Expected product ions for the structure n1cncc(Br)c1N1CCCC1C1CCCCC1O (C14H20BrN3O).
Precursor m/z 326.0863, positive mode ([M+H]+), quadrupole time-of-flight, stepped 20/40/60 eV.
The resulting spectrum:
Tall: 326.087,185.966. Medium: 173.967,93.070. Short: 308.076,211.982,158.956,146.955,135.117,131.945,107.086,91.055,81.070,79.055,77.039.
CCS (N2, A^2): 166.4
